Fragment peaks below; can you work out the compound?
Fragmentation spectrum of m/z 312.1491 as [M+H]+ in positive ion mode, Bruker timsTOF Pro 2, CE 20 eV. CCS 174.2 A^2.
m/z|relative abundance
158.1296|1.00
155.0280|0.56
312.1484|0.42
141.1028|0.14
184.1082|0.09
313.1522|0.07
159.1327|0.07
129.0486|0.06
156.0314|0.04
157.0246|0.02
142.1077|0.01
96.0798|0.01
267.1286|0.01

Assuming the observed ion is [M+H]+, M is 312.1491 - 1.0073 = 311.1418 Da.
27 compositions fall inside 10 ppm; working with C13H21N5O2S (+0.7 ppm; RDBE 6).
Explaining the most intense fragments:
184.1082 C8H14N3O2+, loss of C5H8N2S
158.1296 C7H16N3O+, loss of C6H6N2OS
155.0280 C6H7N2OS+, loss of C7H15N3O
141.1028 C7H13N2O+, loss of C6H9N3OS
129.0486 C5H9N2S+, loss of C8H13N3O2
Formula C13H21N5O2S - structure CNc1snc(C)c1C(=O)NC1CCN(CC(N)=O)CC1.
